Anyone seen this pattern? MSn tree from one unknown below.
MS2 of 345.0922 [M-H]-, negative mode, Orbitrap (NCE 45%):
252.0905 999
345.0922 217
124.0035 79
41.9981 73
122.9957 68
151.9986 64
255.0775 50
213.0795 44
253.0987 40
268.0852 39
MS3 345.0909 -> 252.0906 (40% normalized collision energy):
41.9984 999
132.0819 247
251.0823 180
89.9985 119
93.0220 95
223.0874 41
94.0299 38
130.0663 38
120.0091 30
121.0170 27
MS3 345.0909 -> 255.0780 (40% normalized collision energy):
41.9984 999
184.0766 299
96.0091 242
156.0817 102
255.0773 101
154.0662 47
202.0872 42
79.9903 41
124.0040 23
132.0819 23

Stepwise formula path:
C17H17N2O4S- -(C2H5O2S)-> C15H12N2O2-
1. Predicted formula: C17H18N2O4S
2. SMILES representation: CCS(=O)(=O)c1c[nH]c(=O)c(C(=O)N2CCCc3ccccc32)c1
